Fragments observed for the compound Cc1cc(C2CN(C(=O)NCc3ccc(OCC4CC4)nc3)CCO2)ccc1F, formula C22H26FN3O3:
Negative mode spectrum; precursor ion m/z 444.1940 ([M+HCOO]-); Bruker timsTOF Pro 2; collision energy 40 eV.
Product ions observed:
119.050 / 0.055
133.064 / 0.096
137.041 / 0.033
139.057 / 0.022
145.052 / 0.024
150.072 / 0.025
151.056 / 0.228
164.088 / 1.000
174.093 / 0.371
176.087 / 0.032
194.099 / 0.424
CCS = 227.9
